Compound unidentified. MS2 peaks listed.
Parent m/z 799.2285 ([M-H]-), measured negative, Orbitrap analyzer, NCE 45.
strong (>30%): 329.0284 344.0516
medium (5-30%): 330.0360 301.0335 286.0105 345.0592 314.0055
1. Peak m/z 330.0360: C16H10O8-
2. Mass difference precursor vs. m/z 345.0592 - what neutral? C18H30O13
3. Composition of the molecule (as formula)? C35H44O21
4. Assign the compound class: Flavonoids / Flavonoid glycosides
5. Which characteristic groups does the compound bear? phenol, alcohol, methoxy, glycoside, benzene ring
6. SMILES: COc1cc(-c2oc3cc(O)c(OC)c(O)c3c(=O)c2OC2OC(COC3OC(C)C(O)C(O)C3O)C(O)C(O)C2OC2OC(C)C(O)C(O)C2O)ccc1O
